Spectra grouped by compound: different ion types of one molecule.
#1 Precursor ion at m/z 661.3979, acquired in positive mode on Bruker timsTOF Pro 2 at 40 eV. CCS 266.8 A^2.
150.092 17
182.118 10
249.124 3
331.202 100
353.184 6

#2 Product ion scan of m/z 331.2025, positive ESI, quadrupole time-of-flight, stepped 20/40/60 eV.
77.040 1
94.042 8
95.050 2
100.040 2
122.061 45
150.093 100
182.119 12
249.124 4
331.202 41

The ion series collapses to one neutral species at 330.1953 from 661.3979 as [2M+H]+; 330.1952 from 331.2025 as [M+H]+.
{"formula": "C19H26N2O3", "fragments": "from the [2M+H]+ precursor, 331.202 C19H27N2O3+, 182.118 C10H16NO2+, 150.092 C9H12NO+", "smiles": "CCOc1ccc(N2CC(C(=O)NC3CCCCC3)CC2=O)cc1", "name": "N-cyclohexyl-1-(4-ethoxyphenyl)-5-oxopyrrolidine-3-carboxamide"}
